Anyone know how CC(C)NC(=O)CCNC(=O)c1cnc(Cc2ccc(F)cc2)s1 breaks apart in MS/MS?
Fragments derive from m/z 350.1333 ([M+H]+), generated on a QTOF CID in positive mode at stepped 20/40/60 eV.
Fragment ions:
strong, > 30 %: 220.0232 [C11H7FNOS+] 109.0455 [C7H6F+] 291.0601 [C14H12FN2O2S+] 192.0283 [C10H7FNS+] | medium, 5–30 %: 249.0496 [C12H10FN2OS+] 350.1335 [C17H21FN3O2S+] 114.0919 [C6H12NO+] 98.0065 153.0129
Collision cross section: 192.7
